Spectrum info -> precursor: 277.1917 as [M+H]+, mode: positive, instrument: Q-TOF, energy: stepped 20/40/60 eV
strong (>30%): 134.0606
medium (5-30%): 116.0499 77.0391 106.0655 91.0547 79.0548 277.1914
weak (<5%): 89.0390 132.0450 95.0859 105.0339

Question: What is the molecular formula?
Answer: C16H24N2O2
Question: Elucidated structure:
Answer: CNc1ccccc1C(=O)NC1CC(C)(OC)C1(C)C
Question: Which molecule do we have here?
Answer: N-(3-methoxy-2,2,3-trimethylcyclobutyl)-2-(methylamino)benzamide
